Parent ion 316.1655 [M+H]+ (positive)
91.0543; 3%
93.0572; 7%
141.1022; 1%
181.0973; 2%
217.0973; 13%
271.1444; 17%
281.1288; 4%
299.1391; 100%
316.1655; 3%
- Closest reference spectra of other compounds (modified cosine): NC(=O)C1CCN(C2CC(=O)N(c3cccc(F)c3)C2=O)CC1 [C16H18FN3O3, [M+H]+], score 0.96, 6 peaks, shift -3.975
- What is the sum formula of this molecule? C17H21N3O3
- What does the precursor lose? H3N (ammonia) to 299.1391, CH3NO (formamide (or NH3 + CO)) to 271.1444
- Molecule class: Amino acids, peptides, and analogues
- Top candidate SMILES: NC(=O)C1CCN(C2CC(=O)N(Cc3ccccc3)C2=O)CC1
- Exam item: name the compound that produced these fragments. 1-(1-benzyl-2,5-dioxopyrrolidin-3-yl)piperidine-4-carboxamide
- Instrument: Orbitrap ID-X
- Collision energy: NCE 30%
